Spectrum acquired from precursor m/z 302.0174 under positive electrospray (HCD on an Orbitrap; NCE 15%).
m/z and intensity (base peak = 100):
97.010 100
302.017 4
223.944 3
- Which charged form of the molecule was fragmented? [M+H]+
- What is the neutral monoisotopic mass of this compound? 301.0095
- Molecular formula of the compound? C13H13Cl2NOS
- formula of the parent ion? C13H14Cl2NOS+
- For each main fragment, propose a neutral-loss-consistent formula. 97.010 C5H5S+
- 2D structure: COc1c(Cl)cc(Cl)cc1CNCc1cccs1
